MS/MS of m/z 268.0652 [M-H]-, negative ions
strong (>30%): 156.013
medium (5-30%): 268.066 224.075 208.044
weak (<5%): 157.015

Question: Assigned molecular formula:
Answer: C12H15NO4S
Question: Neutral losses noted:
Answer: CO2 (carbon dioxide) to 224.075; C2H4O2 (acetic acid) to 208.044
Question: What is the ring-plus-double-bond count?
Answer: 6
Question: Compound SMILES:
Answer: C1CC(CC(=O)O)(NS(=O)(=O)c2ccccc2)C1
Question: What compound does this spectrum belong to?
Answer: 2-(1-benzenesulfonamidocyclobutyl)acetic acid
Question: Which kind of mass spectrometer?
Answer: Bruker timsTOF Pro 2
Question: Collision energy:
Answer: 20 eV
Question: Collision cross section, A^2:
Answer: 156.3
